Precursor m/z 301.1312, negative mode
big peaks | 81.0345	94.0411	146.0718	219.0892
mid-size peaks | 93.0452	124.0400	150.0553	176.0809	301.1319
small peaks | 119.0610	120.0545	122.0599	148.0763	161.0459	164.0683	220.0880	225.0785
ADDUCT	[M-H]-
FORMULA	C15H18N4O3
FRAGMENTS	219.0892 C10H11N4O2-, 94.0411 C4H4N3-, 81.0345 C5H5O-
SMILES	Cc1cocc1C(=O)NC1CCOCC1Nc1ccncn1
INSTRUMENT	Bruker timsTOF Pro 2
COLLISION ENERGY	40 eV
CCS	170.9
